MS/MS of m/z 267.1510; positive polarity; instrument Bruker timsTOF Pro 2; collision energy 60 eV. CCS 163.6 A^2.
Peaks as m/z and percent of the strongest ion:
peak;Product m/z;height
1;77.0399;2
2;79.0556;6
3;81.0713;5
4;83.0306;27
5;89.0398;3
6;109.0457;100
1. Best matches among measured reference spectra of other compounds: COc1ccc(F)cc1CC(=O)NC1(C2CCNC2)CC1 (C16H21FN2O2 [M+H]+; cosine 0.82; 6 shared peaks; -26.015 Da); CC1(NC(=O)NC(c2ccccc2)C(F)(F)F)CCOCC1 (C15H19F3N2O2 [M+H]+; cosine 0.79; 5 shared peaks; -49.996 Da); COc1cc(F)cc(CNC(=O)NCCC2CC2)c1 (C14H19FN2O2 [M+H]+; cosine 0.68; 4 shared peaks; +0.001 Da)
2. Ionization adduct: [M+H]+
3. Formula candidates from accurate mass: C15H23O2P (+0.6 ppm), C11H20F2N2O3 (-1.8 ppm), C14H19FN2O2 (+2.5 ppm), C17H18N2O (+6.8 ppm), C7H16F2N8O (+8.3 ppm); 12 CHNOPSFCl formulas within 10 ppm
4. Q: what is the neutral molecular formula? C14H19FN2O2
5. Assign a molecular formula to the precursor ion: C14H20FN2O2+
6. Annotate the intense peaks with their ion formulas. 109.0457 C7H6F+, 81.0713 C6H9+
7. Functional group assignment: alcohol, urea, benzene ring, aryl fluoride
8. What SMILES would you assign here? O=C(NCc1cccc(F)c1)NC1CCC(O)CC1
